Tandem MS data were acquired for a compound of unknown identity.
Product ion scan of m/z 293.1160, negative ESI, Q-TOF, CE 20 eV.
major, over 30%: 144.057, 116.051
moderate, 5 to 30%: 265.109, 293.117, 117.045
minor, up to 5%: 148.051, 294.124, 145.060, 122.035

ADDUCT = [M-H]-
NEUTRAL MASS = 294.1229
PRECURSOR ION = C15H13N6O-
FRAGMENTS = 148.051 C7H6N3O-; 144.057 C8H6N3-
FORMULA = C15H14N6O
RDBE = 12
GROUPS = amide, benzene ring, pyrazole
NAME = 4-phenyl-1-[1-(1H-pyrazole-3-carbonyl)azetidin-3-yl]-1H-1,2,3-triazole
SMILES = O=C(c1cc[nH]n1)N1CC(n2cc(-c3ccccc3)nn2)C1
